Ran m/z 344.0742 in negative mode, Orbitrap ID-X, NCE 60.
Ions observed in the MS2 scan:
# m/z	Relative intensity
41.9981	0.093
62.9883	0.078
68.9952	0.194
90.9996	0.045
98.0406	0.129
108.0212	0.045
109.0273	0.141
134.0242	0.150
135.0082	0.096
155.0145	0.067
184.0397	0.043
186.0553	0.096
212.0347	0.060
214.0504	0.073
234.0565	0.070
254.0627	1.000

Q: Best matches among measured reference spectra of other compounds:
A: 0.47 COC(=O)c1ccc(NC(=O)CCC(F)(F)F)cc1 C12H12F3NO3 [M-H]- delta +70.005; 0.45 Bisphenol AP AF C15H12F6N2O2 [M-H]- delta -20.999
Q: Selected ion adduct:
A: [M-H]-
Q: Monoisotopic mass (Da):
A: 345.0824
Q: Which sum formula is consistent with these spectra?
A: C15H14F3NO5
Q: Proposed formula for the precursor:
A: C15H13F3NO5-
Q: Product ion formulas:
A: 214.0504 C12H8NO3-; 212.0347 C12H6NO3-; 186.0553 C11H8NO2-; 135.0082 C7H3O3-; 134.0242 C7H4NO2-; 109.0273 C4H4F3-; 68.9952 CF3-; 41.9981 CNO-
Q: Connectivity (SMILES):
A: O=C(c1ccc2c(c1)OCCO2)N1CCC(C(=O)O)(C(F)(F)F)C1
Q: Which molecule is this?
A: 1-(2,3-dihydro-1,4-benzodioxine-6-carbonyl)-3-(trifluoromethyl)pyrrolidine-3-carboxylic acid
